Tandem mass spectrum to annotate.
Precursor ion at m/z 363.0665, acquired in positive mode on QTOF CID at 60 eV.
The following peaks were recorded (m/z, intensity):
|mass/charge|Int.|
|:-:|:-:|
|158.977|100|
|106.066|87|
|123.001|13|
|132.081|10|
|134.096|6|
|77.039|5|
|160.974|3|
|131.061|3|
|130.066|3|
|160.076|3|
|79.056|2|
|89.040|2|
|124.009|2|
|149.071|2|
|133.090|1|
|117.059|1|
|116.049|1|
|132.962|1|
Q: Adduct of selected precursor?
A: [M+H]+
Q: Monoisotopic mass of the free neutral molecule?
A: 362.0589
Q: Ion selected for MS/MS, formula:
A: C18H17Cl2N2O2+
Q: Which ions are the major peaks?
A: 158.977 C7H5Cl2+; 134.096 C9H12N+; 132.081 C9H10N+; 123.001 C7H4Cl+; 106.066 C7H8N+
Q: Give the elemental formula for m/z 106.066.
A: C7H8N+
Q: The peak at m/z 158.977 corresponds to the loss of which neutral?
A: C11H12N2O2
Q: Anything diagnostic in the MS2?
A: 77.039 = phenyl
Q: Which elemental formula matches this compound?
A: C18H16Cl2N2O2
Q: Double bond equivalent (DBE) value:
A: 11
Q: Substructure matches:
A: amide; benzene ring; aryl chloride
Q: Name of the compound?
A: 1-[2-(3,4-dichlorophenyl)acetyl]-1,2,3,4-tetrahydroquinoline-5-carboxamide
Q: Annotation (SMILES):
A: NC(=O)c1cccc2c1CCCN2C(=O)Cc1ccc(Cl)c(Cl)c1
